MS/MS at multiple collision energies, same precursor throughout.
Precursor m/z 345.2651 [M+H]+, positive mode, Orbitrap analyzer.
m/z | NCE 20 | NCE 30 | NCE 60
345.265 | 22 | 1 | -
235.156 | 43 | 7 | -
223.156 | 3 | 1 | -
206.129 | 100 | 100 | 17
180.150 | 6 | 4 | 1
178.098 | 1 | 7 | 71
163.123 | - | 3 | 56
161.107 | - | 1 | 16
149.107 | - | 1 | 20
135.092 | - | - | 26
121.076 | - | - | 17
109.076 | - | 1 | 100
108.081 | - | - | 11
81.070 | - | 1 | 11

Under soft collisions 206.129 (C11H16N3O+) leads; under hard collisions 109.076 (C6H9N2+) leads.
Question: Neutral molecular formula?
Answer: C20H32N4O
Question: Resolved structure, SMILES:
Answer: CCn1cc(C2CCN(C(=O)NCCC3=CCCCCC3)CC2)cn1
